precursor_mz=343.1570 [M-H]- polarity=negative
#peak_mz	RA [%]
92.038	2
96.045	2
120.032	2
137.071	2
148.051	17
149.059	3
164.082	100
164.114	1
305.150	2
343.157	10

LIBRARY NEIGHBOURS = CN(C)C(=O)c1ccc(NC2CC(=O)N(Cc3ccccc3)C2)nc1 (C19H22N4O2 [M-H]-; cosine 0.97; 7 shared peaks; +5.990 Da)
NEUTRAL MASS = 344.1649
FORMULA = C18H21FN4O2
FRAGMENTS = 164.082 C8H10N3O-; 149.059 C7H7N3O-; 148.051 C7H6N3O-
SMILES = Cc1cc(F)ccc1C(C)NC(=O)Nc1ccc(C(=O)N(C)C)cn1
INSTRUMENT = Orbitrap ID-X
COLLISION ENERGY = merged NCE 15/20/60
